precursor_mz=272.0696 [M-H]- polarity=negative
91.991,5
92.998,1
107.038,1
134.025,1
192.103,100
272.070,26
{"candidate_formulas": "C12H16ClNO4 (+0.3 ppm), C10H18ClF2NOS (+1.1 ppm), C13H11F4NO (-2.9 ppm); 31 CHNOPSFCl formulas within 10 ppm", "formula": "C12H16ClNO4", "fragments": "192.103 C11H14NO2-", "smiles": "CC(C)(C)CN(CC(=O)O)C(=O)c1ccc(Cl)o1", "name": "2-[1-(5-chlorofuran-2-yl)-N-(2,2-dimethylpropyl)formamido]acetic acid", "instrument": "Bruker timsTOF Pro 2", "collision_energy": "20/40/60 eV combined", "ccs": "164.7"}
